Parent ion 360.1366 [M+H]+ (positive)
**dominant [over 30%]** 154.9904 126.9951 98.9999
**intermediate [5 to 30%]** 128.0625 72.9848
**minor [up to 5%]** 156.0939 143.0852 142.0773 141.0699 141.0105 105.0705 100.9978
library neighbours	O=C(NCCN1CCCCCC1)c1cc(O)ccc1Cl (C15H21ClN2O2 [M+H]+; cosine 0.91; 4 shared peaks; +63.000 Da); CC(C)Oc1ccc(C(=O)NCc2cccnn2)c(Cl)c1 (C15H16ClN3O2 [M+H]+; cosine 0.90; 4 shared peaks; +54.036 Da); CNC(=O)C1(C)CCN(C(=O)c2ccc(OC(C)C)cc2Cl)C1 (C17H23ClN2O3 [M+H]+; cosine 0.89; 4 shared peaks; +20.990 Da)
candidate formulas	C20H22ClNO3 (+1.4 ppm), C11H18FN9O2S (+1.4 ppm), C12H27Cl2N5OS (-5.6 ppm); 84 CHNOPSFCl formulas within 10 ppm
formula	C20H22ClNO3
precursor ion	C20H23ClNO3+
fragments	154.9904 C7H4ClO2+, 126.9951 C6H4ClO+, 98.9999 C5H4Cl+
rdbe	10
smiles	Cc1cccc(CC2(O)CCN(C(=O)c3cc(O)ccc3Cl)CC2)c1
instrument	Bruker timsTOF Pro 2
collision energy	60 eV
ccs	188.8
